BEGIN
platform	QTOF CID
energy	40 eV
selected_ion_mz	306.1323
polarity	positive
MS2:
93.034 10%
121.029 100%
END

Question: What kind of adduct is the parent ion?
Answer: [M+H]+
Question: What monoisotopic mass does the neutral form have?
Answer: 305.1239
Question: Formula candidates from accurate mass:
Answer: C14H18F3NO3 (+3.8 ppm), C11H23Cl2F2N3 (+4.3 ppm), C9H19N7O3S (-6.5 ppm), C17H23NS2 (-7.1 ppm), C11H19N3O7 (+8.9 ppm); 33 CHNOPSFCl formulas within 10 ppm
Question: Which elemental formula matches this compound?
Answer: C14H18F3NO3
Question: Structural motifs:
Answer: amide; alcohol; benzene ring; trifluoromethyl
Question: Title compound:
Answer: 4-(tert-butoxy)-N-(3,3,3-trifluoro-2-hydroxypropyl)benzamide
Question: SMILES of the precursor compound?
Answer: c1(OC(C)(C)C)ccc(C(=O)NCC(O)C(F)(F)F)cc1
